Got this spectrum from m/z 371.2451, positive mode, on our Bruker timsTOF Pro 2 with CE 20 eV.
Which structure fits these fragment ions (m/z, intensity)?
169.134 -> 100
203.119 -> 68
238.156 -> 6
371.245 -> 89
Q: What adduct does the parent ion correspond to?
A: [M+H]+
Q: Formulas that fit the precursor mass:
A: C13H32ClFN8O (+1.8 ppm), C19H35N2O3P (-1.9 ppm), C21H30N4O2 (+2.6 ppm), C13H34N6O4S (+4.3 ppm); 36 CHNOPSFCl formulas within 10 ppm
Q: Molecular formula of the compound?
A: C21H30N4O2
Q: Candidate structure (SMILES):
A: O=C(NCCN1CCc2ccccc2C1)N1CCC(N2CCCC2=O)CC1
